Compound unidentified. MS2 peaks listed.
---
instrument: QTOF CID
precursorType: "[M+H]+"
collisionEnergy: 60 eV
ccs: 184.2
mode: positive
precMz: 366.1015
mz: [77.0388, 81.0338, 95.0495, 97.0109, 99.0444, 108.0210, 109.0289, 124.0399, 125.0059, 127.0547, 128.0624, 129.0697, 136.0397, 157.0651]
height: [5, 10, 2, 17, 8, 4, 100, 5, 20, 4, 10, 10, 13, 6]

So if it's [M+H]+, the molecule itself is 366.1015 - 1.0073 = 365.0942 Da.
Accurate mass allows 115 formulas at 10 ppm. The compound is C17H19NO6S (+2.5 ppm, 9 rings plus double bonds).
Going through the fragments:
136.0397 C7H6NO2+, loss of C10H14O4S
125.0059 C6H5OS+, loss of C11H15NO5
124.0399 C6H6NO2+, loss of C11H14O4S
109.0289 C6H5O2+, loss of C11H15NO4S
99.0444 C5H7O2+, loss of C12H13NO4S
97.0109 C5H5S+, loss of C12H15NO6
81.0338 C5H5O+, loss of C12H15NO5S
Which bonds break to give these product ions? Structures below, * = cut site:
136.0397 *CNC(=O)c1occc1C*
109.0289 *Cc1ccoc1C(*)=O
99.0444 *CC1COCCO1
81.0338 *Cc1ccoc1*
Solution: 3-[(benzenesulfonyl)methyl]-N-[(1,4-dioxan-2-yl)methyl]furan-2-carboxamide (C17H19NO6S), SMILES O=S(=O)(Cc1ccoc1C(=O)NCC1COCCO1)c1ccccc1.
